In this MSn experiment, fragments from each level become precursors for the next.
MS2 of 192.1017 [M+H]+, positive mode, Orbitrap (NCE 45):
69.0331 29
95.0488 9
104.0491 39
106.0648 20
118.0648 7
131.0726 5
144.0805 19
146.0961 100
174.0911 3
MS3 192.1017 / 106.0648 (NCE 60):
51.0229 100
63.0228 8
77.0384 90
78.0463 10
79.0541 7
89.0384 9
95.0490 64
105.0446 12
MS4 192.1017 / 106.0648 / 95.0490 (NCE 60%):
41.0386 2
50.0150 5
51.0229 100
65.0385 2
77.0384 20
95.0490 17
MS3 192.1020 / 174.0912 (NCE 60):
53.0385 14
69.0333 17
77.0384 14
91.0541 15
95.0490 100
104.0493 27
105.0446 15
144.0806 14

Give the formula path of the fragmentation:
C11H14NO2+, minus C4H6O2 gives C7H8N+
C11H14NO2+, minus H2O gives C11H12NO+
Formula: C11H13NO2
Smiles: O=C(O)C1CCN(c2ccccc2)C1
Name: 1-Phenylpyrrolidine-3-carboxylic acid
